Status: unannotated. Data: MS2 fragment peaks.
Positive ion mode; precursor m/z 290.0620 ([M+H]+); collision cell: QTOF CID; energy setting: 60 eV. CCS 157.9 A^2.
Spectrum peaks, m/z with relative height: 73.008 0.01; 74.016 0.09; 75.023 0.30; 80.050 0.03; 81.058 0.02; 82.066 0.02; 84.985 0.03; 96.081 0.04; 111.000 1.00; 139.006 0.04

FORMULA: C12H16ClNO3S
NAME: [(3S,4S)-1-(4-chlorobenzenesulfonyl)-4-methylpyrrolidin-3-yl]methanol
SMILES: CC1CN(S(=O)(=O)c2ccc(Cl)cc2)CC1CO
